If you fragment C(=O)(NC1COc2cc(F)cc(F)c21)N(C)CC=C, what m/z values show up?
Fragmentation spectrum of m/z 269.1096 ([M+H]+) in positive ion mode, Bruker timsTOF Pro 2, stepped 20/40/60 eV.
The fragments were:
72.081[51] / 98.060[8] / 101.021[6] / 107.031[4] / 115.087[55] / 127.036[100] / 155.031[37]
Collision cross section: 153.6
